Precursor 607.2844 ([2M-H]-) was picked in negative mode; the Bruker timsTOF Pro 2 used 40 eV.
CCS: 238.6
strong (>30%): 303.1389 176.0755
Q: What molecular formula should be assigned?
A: C13H24N2O4S
Q: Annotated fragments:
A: 176.0755 C7H14NO2S-
Q: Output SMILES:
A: CN(C1CCCCC1)S(=O)(=O)N(CC(=O)O)CC1CC1
